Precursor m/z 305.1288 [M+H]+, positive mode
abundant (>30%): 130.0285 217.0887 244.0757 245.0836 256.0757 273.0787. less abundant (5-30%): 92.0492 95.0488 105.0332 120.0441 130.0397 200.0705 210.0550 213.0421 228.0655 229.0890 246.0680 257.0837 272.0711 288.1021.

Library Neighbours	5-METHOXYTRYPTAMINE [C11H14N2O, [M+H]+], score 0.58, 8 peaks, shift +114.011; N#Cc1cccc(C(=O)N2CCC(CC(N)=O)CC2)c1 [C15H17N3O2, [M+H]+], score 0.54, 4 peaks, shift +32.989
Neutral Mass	304.1212
Formula	C19H16N2O2
Diagnostic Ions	105.0332 = benzoyl
Groups	amide; methoxy; benzene ring
Name	2-{[(4-methoxy-1-naphthyl)methylene]amino}benzamide
Smiles	COc1ccc(C=Nc2ccccc2C(N)=O)c2ccccc12
Instrument	Orbitrap ID-X
Collision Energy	NCE 60
